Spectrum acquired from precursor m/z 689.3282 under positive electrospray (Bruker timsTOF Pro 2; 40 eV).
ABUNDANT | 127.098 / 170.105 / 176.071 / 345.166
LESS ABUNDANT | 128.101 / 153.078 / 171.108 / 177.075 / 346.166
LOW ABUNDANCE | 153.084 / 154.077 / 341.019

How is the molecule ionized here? [2M+H]+. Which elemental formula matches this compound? C16H20N6O3. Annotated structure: C(NC(=O)NC(C)c1ccc2c(c1)NC(=O)CO2)c1nncn1CC.
